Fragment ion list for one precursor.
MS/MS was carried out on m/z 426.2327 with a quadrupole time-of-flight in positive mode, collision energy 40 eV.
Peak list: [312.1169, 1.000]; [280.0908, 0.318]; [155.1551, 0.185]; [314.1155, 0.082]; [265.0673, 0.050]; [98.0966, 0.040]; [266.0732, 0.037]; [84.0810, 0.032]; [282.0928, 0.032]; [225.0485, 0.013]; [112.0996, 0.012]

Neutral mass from [M+H]+: 426.2327 - 1.0073 = 425.2254 Da.
Elemental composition C23H31N5OS (+1.2 ppm, RDBE 11), picked from 74 formulas within 10 ppm.
Peak-by-peak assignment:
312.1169 C17H18N3OS+, loss of C6H14N2
280.0908 C16H14N3S+, loss of C7H18N2O
266.0732 C15H12N3S+, loss of C8H20N2O
155.1551 C9H19N2+, loss of C14H13N3OS
98.0966 C6H12N+, loss of C17H20N4OS
84.0810 C5H10N+, loss of C18H22N4OS
Possible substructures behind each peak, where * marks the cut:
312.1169 *C(C)CNc1nc(COC)nc2scc(-c3ccccc3)c12
280.0908 *Cc1nc(NCC(*)C)c2c(-c3ccccc3)csc2n1
266.0732 *c1nc(NCC(*)C)c2c(-c3ccccc3)csc2n1
155.1551 *CC(C)N1CCN(CC)CC1
In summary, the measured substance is CCN1CCN(C(C)CNc2nc(COC)nc3scc(-c4ccccc4)c23)CC1, of composition C23H31N5OS.
Note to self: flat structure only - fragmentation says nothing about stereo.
